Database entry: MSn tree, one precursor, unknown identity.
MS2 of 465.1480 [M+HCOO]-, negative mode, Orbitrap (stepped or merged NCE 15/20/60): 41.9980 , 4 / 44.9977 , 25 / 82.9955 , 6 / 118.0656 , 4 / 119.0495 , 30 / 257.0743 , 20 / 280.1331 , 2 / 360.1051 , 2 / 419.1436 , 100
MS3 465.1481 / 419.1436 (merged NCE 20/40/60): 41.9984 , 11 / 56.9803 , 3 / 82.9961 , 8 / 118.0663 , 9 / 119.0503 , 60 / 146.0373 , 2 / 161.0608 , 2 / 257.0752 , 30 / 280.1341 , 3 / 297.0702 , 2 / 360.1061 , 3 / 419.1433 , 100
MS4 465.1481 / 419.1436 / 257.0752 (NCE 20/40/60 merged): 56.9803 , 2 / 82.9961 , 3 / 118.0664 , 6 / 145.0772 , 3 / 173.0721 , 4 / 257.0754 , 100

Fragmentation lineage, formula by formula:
C25H25N2O5S-, minus CH2O2 gives C24H23N2O3S-, minus C10H10O2 gives C14H13N2OS-
Neutral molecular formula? C24H24N2O3S
Please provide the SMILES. COc1ccc(CCC(=O)Nc2ccc3c(c2)CN(C(=O)c2cccs2)CC3)cc1
